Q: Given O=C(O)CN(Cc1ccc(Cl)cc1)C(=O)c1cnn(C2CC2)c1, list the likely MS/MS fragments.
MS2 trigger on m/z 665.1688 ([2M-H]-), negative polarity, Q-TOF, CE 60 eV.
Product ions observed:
125.016 26 C7H6Cl-
180.022 61 C9H7ClNO-
231.032 48 C12H8ClN2O-
261.080 40
332.080 100 C16H15ClN3O3-
